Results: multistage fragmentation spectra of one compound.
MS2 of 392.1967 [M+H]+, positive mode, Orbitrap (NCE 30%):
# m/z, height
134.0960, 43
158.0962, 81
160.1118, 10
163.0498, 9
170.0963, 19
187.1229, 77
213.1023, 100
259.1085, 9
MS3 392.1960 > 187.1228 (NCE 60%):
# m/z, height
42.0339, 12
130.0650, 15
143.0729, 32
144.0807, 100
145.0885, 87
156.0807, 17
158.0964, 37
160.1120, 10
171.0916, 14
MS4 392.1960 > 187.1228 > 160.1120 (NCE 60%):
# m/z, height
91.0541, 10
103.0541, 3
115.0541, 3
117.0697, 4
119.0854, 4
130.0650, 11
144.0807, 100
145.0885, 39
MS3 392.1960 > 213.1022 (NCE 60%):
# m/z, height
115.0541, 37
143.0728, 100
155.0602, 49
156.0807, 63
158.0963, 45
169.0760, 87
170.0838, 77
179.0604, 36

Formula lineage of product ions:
C23H26N3O3+ -(C11H11NO3)-> C12H15N2+ -(CHN)-> C11H14N+
C23H26N3O3+ -(C10H13NO2)-> C13H13N2O+
FORMULA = C23H25N3O3
NAME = ETHYL 2-(4-{[(1-METHYL-1,3,4,6-TETRAHYDRO-5H-AZEPINO[5,4,3-CD]INDOL-5-YL)CARBONYL]AMINO}PHENYL)ACETATE
SMILES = O=C(Cc1ccc(NC(=O)N2CCc3cn(C)c4cccc(c34)C2)cc1)OCC
